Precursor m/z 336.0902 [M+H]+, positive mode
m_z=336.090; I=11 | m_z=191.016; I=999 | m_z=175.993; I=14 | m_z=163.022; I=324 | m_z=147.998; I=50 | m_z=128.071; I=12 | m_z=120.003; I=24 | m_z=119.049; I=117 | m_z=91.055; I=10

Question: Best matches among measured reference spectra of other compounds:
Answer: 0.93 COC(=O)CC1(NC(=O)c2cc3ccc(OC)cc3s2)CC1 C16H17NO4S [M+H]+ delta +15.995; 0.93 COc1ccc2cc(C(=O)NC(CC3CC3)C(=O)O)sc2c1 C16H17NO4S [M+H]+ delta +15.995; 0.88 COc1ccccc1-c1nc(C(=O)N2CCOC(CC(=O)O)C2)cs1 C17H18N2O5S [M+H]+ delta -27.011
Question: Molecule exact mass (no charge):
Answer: 335.0827
Question: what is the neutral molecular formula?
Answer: C16H17NO5S
Question: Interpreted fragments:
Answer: 191.016 C10H7O2S+, 163.022 C9H7OS+, 147.998 C8H4OS+
Question: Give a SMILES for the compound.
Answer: COc1ccc2cc(C(=O)N3CCOCC3CC(=O)O)sc2c1
Question: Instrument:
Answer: Bruker timsTOF Pro 2
Question: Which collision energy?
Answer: 20/40/60 eV combined
Question: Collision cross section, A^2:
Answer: 174.8
